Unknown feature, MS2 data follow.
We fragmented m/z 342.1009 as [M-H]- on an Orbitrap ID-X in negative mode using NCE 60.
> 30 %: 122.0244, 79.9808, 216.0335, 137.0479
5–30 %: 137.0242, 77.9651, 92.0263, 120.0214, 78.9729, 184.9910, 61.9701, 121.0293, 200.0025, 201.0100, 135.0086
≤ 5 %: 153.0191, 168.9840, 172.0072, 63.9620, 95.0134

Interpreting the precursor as [M-H]- gives M = 342.1009 + 1.0073, i.e. 343.1082 Da.
32 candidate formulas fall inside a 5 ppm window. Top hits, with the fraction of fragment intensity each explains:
C16H14FN5O3 +0.3 ppm, 72%
C9H22N5O5PS +0.7 ppm, 98%
C17H18N3O3P -1.2 ppm, 74%
C15H21NO6S -2.3 ppm, 100%
C13H20F3NO4S +4.8 ppm, 98%
Final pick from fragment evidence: C15H21NO6S, at -2.3 ppm, RDBE 6.
Consistent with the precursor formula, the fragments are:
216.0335 C8H10NO4S-, loss of C7H10O2
120.0214 C7H4O2-, loss of C8H16NO4S
92.0263 C6H4O-, loss of C9H16NO5S
79.9808 H2NO2S-, loss of C15H18O4
77.9651 NO2S-, loss of C15H20O4
Structure: COc1ccc(OC)c(S(=O)(=O)NC2(CC(=O)O)CCCC2)c1 (C15H21NO6S).
